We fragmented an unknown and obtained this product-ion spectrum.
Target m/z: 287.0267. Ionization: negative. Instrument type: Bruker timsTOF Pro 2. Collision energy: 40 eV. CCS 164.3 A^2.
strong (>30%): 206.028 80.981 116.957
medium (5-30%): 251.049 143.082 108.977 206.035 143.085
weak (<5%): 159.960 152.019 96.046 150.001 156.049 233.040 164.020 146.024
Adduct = [M-H]-
Fragments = 251.049 C11H11N2O3S-, 206.028 C10H8NO2S-, 152.019 C7H6NOS-, 143.082 C6H11N2O2-, 116.957 C4H2ClS-, 108.977 C5HOS-, 96.046 C5H6NO-, 80.981 C4HS-
Formula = C11H13ClN2O3S
Rdbe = 6
Groups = amide; alcohol; piperidine; thiophene; aryl chloride
Name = 1-(5-chlorothiophene-2-carbonyl)-4-hydroxypiperidine-4-carboxamide
Smiles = NC(=O)C1(O)CCN(C(=O)c2ccc(Cl)s2)CC1
